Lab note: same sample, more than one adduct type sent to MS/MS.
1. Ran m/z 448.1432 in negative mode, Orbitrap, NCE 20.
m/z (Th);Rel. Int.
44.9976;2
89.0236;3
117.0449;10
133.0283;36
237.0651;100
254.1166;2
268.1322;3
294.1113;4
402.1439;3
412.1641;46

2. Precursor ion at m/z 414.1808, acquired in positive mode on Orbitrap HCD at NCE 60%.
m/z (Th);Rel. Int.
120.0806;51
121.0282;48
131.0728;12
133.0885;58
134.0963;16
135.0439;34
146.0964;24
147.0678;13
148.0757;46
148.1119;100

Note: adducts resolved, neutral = 413.1738 from 448.1432 as [M+Cl]-, 413.1735 from 414.1808 as [M+H]+.
FORMULA	C25H23N3O3
FRAGMENTS	from the [M+H]+ precursor, 148.1119 C10H14N+; 148.0757 C9H10NO+; 133.0885 C9H11N+; 121.0282 C7H5O2+; 120.0806 C8H10N+
SMILES	CCc1cccc(C)c1NC(=O)COc1ccccc1C(=O)Nc1ccc(C#N)cc1
